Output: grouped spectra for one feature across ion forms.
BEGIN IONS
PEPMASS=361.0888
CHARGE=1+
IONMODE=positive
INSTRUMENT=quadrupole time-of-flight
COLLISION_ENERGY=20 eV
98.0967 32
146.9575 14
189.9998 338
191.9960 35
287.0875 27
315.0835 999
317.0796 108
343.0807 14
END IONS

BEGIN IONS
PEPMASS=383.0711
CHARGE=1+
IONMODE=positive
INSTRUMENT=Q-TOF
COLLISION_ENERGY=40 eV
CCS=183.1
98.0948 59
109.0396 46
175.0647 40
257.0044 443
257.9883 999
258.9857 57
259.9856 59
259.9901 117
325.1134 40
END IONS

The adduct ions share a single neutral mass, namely 360.0815 from 361.0888 as [M+H]+, 360.0819 from 383.0711 as [M+Na]+.
Question: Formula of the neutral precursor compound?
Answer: C14H20N2O5S2
Question: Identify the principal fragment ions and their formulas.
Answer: from the [M+Na]+ precursor, 257.9883 C9H8NO4S2+; 257.0044 C9H9N2O3S2+; 109.0396 C5H5N2O+; 98.0948 C6H12N+
Question: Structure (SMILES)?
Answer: CN(CC(=O)NC1(C(=O)O)CCCCC1)S(=O)(=O)c1cccs1
